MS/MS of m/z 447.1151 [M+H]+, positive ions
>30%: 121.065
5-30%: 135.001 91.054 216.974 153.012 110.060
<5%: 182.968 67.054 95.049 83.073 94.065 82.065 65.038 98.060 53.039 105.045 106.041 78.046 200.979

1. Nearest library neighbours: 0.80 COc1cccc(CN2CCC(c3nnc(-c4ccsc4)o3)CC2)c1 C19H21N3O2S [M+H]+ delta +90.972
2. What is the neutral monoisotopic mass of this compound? 446.1082
3. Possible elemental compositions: C20H22N4O4S2 (-0.9 ppm), C22H17F3N2O5 (-2.5 ppm), C36H14 (-3.9 ppm), C15H17F3N8O3S (-4.1 ppm), C24H21ClF2O4 (-4.1 ppm); 170 CHNOPSFCl formulas within 5 ppm
4. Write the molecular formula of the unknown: C20H22N4O4S2
5. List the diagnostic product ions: 91.054 = benzyl/tropylium
6. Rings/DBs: 12
7. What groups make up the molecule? amide, methoxy, sulfonamide, benzene ring, piperidine
8. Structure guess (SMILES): COc1cccc(CNC(=O)C2CCCN(S(=O)(=O)c3cccc4nsnc34)C2)c1
9. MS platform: Orbitrap ID-X
10. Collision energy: NCE 60%
